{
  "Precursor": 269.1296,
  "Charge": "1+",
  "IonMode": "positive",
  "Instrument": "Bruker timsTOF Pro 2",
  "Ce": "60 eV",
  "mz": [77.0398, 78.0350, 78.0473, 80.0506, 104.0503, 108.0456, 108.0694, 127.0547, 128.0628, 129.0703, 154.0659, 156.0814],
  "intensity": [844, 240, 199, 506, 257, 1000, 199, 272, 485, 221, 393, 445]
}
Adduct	[M+H]+
Neutral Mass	268.1212
Diagnostic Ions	77.0398 = phenyl
Formula	C16H16N2O2
Groups	amide; benzene ring; pyridine
Smiles	O=C(NCc1ccc(Oc2ccccc2)nc1)C1CC1
Name	N-[(6-phenoxypyridin-3-yl)methyl]cyclopropanecarboxamide
